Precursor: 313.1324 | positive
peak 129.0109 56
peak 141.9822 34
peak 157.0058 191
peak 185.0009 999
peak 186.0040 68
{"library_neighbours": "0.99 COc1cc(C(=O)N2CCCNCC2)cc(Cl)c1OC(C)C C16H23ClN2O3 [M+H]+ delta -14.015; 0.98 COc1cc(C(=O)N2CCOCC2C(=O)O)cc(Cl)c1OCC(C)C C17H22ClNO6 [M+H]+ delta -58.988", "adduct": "[M+H]+", "candidate_formulas": "C14H13FN8 (+1.3 ppm), C13H20N4O3S (-1.6 ppm), C15H21ClN2O3 (+3.4 ppm), C21H16N2O (-3.7 ppm), C12H25ClN2O3S (-7.4 ppm); 43 CHNOPSFCl formulas within 10 ppm", "formula": "C15H21ClN2O3", "precursor_ion": "C15H22ClN2O3+", "rdbe": "6", "smiles": "CCCOc1c(Cl)cc(C(=O)N2CCC(N)C2)cc1OC", "instrument": "Bruker timsTOF Pro 2", "collision_energy": "40 eV", "ccs": "177.3"}
